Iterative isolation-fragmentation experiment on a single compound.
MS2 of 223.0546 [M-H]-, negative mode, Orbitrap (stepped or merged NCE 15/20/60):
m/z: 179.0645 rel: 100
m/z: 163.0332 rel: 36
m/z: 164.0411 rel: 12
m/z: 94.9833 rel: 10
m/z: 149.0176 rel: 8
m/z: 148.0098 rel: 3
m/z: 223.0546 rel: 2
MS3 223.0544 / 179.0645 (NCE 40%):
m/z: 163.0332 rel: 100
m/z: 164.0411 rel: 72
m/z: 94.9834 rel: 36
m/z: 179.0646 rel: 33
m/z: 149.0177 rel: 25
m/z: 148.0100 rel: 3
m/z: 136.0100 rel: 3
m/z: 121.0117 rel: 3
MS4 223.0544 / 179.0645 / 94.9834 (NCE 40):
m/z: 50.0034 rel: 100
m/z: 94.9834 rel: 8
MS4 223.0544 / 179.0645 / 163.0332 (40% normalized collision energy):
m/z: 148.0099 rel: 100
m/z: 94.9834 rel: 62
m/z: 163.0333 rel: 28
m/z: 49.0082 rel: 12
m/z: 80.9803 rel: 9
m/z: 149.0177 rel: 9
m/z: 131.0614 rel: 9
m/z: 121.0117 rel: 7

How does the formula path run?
C10H11N2O2S-, minus CO2 gives C9H11N2S-, minus CH4 gives C8H7N2S-
{"formula": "C10H12N2O2S", "name": "1-methyl-3-(propan-2-yl)-1H-thieno[2,3-c]pyrazole-5-carboxylic acid", "smiles": "CC(C)c1nn(C)c2sc(C(=O)O)cc12"}
